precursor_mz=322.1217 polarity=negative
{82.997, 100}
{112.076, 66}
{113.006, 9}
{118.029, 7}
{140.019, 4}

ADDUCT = [M-H]-
CANDIDATE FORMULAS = C10H21F4N3O2S (-0.3 ppm), C12H23Cl2N5O (+3.1 ppm), C11H23ClN5O2P (+3.7 ppm), C15H21N3O3S (-4.3 ppm), C13H26NO4PS (-9.4 ppm); 42 CHNOPSFCl formulas within 10 ppm
FORMULA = C15H21N3O3S
FRAGMENTS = 140.019 C6H6NOS-, 113.006 C5H5OS-, 112.076 C6H10NO-, 82.997 C4H3S-
RDBE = 7
SMILES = O=C(CNC(=O)c1ccsc1)NCCN1CCCCCC1=O
INSTRUMENT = Bruker timsTOF Pro 2
COLLISION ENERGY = 60 eV
CCS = 172.2
